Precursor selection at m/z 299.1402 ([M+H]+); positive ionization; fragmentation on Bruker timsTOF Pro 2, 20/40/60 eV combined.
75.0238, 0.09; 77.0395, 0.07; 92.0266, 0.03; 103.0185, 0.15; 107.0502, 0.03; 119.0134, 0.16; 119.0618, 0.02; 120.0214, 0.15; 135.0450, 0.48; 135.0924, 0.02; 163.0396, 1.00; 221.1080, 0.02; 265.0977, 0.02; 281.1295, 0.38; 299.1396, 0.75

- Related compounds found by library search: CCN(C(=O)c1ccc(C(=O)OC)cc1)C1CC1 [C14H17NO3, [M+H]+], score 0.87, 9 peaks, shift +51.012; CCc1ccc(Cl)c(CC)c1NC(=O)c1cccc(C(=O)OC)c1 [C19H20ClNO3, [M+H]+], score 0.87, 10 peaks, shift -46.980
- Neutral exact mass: 298.1317
- Formula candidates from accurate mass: C17H18N2O3 (+4.0 ppm), C9H23ClN6OS (-4.5 ppm), C13H22F3O2P (+6.6 ppm), C10H15FN8O2 (+9.1 ppm), C17H21ClF2 (+9.9 ppm); 33 CHNOPSFCl formulas within 10 ppm
- Determine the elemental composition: C17H18N2O3
- Formula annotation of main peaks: 281.1295 C17H17N2O2+; 163.0396 C9H7O3+; 135.0450 C8H7O2+
- Notable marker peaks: 77.0395 = phenyl
- Annotated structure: COC(=O)c1cccc(C(=O)Nc2ccccc2N(C)C)c1
